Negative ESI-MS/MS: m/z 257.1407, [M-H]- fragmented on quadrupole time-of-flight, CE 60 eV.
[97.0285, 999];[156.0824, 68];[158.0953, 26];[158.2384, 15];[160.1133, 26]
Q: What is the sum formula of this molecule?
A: C14H18N4O
Q: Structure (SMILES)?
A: Cc1ccc2c(c1C)N(Cc1nc(=O)[nH][nH]1)CCC2
